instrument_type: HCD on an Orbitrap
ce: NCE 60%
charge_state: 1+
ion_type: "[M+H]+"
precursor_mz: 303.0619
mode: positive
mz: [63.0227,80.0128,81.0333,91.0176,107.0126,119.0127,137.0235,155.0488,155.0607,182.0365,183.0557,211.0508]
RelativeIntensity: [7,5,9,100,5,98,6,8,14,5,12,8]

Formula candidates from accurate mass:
C9H13F3N2O4S (-0.6 ppm), C14H16ClFO2S (+0.9 ppm), C7H7F5N6O2 (-1.5 ppm), C14H10N2O6 (+2.4 ppm), C10H14F4N2S2 (+3.9 ppm); 30 CHNOPSFCl formulas within 5 ppm
What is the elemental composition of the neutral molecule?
C14H10N2O6
Which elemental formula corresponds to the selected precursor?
C14H11N2O6+
Top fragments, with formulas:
211.0508 C12H7N2O2+; 183.0557 C11H7N2O+; 119.0127 C7H3O2+; 91.0176 C6H3O+; 63.0227 C5H3+
Compound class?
Organoheterocyclic compounds > Azobenzenes
What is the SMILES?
O=C(O)c1cc(N=Nc2ccc(O)c(C(=O)O)c2)ccc1O
Name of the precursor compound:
Olsalazine
